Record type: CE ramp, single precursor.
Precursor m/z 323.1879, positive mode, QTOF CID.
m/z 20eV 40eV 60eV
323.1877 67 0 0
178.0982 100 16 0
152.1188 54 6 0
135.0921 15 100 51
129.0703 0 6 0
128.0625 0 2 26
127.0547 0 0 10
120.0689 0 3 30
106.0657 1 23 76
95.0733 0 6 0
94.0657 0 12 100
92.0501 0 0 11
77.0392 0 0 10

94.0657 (C6H8N+) becomes the base peak at high energy, while 178.0982 (C9H12N3O+) holds that role at low energy.
{"adduct": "[M+H]+", "fragments": "178.0982 C9H12N3O+, 152.1188 C8H14N3+, 135.0921 C8H11N2+, 128.0625 C10H8+, 127.0547 C10H7+, 120.0689 C7H8N2+, 106.0657 C7H8N+, 94.0657 C6H8N+", "formula": "C19H22N4O", "name": "3-{1H,1aH,6H,6aH-cyclopropa[a]inden-1-yl}-1-{[6-(dimethylamino)pyridin-2-yl]methyl}urea", "smiles": "CN(C)c1cccc(CNC(=O)NC2C3Cc4ccccc4C32)n1"}
